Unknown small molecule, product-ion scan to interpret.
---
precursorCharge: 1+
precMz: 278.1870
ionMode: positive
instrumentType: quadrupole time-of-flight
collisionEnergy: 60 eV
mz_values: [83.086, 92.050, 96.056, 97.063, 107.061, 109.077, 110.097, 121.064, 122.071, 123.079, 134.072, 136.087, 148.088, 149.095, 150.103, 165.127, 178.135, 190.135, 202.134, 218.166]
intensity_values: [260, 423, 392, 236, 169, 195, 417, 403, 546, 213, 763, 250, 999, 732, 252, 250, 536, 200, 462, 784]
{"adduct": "[M+H]+", "formula": "C15H23N3O2", "groups": "ester, methoxy", "smiles": "COC(=O)C1CCc2nnc(CC3CCCC3)n2CC1"}
